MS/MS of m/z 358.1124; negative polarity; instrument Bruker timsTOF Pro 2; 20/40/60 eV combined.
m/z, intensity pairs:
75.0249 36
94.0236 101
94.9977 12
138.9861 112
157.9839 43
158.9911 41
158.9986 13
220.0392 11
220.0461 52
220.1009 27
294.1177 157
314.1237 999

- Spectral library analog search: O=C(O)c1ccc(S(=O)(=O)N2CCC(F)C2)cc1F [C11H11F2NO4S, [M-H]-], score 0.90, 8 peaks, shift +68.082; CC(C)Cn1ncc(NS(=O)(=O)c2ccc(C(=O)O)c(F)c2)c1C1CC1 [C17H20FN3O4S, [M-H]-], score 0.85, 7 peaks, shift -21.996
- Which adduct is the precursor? [M-H]-
- Enter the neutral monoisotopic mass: 359.1203
- Candidate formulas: C16H22FNO5S (-1.7 ppm), C13H22N5O3PS (+4.4 ppm), C11H20ClF2N5O4 (+6.9 ppm), C12H22FNO10 (-8.6 ppm); 84 CHNOPSFCl formulas within 10 ppm
- What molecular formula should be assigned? C16H22FNO5S
- Annotate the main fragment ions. 314.1237 C15H21FNO3S-, 138.9861 C6H3O2S-, 94.0236 C6H3F-
- Groups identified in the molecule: carboxylic acid, sulfonamide, benzene ring, piperidine, aryl fluoride
- Structure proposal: CC(C)COC1CCN(S(=O)(=O)c2ccc(C(=O)O)c(F)c2)CC1
